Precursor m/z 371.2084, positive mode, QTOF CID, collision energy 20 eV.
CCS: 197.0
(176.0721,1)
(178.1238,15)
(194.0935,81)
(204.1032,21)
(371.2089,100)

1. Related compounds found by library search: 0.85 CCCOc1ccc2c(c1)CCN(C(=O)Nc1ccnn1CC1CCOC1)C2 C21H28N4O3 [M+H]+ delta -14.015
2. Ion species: [M+H]+
3. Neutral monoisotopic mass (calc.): 370.2005
4. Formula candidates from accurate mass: C20H26N4O3 (+1.7 ppm), C15H32F2N4S2 (-6.8 ppm), C20H31FO3S (+9.0 ppm); 57 CHNOPSFCl formulas within 10 ppm
5. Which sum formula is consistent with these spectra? C20H26N4O3
6. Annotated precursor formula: C20H27N4O3+
7. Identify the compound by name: 7-ethoxy-N-{1-[(oxolan-3-yl)methyl]-1H-pyrazol-5-yl}-1,2,3,4-tetrahydroisoquinoline-2-carboxamide
8. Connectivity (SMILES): CCOc1ccc2c(c1)CN(C(=O)Nc1ccnn1CC1CCOC1)CC2
